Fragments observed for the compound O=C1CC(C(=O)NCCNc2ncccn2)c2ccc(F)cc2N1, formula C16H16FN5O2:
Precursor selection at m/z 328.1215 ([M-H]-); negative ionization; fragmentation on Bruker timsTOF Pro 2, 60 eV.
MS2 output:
strong (>30%): 134.0418 149.0279 162.0364 164.0523
medium (5-30%): 94.0411 114.0344 126.0347 136.0572 142.0295 146.0412
weak (<5%): 116.0493 144.0423 144.0447
